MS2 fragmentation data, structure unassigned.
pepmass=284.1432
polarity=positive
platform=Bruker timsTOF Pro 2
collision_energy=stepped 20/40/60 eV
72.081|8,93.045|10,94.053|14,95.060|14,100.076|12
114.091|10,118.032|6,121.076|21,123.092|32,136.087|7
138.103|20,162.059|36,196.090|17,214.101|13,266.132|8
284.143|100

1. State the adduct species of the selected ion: [M+H]+
2. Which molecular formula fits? C13H21N3O2S
3. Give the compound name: 3-(1-ethyl-1H-pyrazol-4-yl)-4-(2-methylpropanoyl)-1lambda4-thiomorpholin-1-one
4. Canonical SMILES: CCn1cc(C2CS(=O)CCN2C(=O)C(C)C)cn1
